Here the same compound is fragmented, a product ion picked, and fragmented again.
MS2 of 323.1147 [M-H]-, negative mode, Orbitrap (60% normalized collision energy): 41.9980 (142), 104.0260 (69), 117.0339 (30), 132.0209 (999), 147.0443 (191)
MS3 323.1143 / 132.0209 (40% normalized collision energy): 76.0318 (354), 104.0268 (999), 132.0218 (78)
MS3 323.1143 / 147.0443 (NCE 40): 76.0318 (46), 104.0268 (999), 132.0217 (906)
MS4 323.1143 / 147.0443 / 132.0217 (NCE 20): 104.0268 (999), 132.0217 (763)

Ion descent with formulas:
C17H15N4O3-, minus C8H8N4O gives C9H7O2-, minus CH3 gives C8H4O2-
formula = C17H16N4O3
smiles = COc1cccc2cc(C(=O)NC3CN(c4cnccn4)C3)oc12
